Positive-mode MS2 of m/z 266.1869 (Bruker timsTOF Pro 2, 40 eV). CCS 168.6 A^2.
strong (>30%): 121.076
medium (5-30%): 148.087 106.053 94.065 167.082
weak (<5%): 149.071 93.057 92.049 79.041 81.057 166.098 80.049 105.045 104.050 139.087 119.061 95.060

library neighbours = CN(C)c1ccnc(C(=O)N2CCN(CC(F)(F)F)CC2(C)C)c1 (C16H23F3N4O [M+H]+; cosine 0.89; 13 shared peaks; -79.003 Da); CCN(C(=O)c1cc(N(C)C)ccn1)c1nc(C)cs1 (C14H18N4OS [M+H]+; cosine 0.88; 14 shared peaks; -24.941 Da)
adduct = [M+H]+
neutral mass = 265.1790
candidate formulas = C11H24FN3O3 (-2.1 ppm), C14H23N3O2 (+2.2 ppm), C12H28NO3P (-4.0 ppm), C7H20FN9O (+8.1 ppm); 7 CHNOPSFCl formulas within 10 ppm
formula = C14H23N3O2
fragments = 167.082 C8H11N2O2+, 148.087 C8H10N3+, 121.076 C7H9N2+, 106.053 C6H6N2+, 94.065 C6H8N+
groups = amide; alcohol; pyridine
smiles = CC(C)CC(CO)NC(=O)c1cc(N(C)C)ccn1
